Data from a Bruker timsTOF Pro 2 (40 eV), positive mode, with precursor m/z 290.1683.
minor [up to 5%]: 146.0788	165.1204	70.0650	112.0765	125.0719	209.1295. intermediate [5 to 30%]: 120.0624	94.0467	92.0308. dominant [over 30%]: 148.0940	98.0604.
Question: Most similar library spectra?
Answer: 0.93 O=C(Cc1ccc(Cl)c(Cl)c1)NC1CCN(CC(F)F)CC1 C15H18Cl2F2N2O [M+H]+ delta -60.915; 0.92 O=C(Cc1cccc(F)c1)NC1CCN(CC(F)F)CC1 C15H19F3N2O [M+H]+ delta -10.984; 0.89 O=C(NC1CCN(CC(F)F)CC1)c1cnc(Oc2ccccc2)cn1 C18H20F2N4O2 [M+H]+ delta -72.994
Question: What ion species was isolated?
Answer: [M+H]+
Question: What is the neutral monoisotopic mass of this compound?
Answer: 289.1602
Question: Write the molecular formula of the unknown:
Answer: C13H21F2N3O2
Question: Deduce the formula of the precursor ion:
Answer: C13H22F2N3O2+
Question: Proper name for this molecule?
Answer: (2R)-N-[1-(2,2-difluoroethyl)piperidin-4-yl]-6-oxopiperidine-2-carboxamide
Question: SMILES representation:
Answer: FC(F)CN1CCC(NC(=O)C2CCCC(=O)N2)CC1
